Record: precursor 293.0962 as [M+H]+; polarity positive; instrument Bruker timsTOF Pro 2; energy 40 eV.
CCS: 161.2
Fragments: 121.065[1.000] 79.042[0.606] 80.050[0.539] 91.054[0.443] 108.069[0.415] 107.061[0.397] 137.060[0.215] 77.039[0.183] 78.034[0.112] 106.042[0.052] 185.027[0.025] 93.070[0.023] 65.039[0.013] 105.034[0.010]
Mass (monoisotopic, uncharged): 292.0882. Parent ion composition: C14H17N2O3S+. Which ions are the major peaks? 121.065 C8H9O+; 108.069 C6H8N2+; 91.054 C7H7+; 80.050 C5H6N+; 79.042 C5H5N+. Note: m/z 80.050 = C5H6N+. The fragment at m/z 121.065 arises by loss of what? C6H8N2O2S. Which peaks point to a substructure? 77.039 = phenyl. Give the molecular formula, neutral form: C14H16N2O3S. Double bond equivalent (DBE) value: 8. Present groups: methoxy, aniline nitrogen, sulfonamide, benzene ring, pyridine. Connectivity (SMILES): COc1ccc(S(=O)(=O)N(C)c2ccccn2)c(C)c1.
